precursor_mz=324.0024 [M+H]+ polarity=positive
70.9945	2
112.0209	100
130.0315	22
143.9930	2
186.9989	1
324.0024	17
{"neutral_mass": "322.9954", "formula": "C13H10ClN3OS2", "fragments": "112.0209 C5H6NS+", "groups": "thioether, benzene ring, thiazole, aryl chloride", "smiles": "Cc1nc(CSc2nnc(-c3ccc(Cl)cc3)o2)cs1", "instrument": "Orbitrap ID-X", "collision_energy": "NCE 20%"}
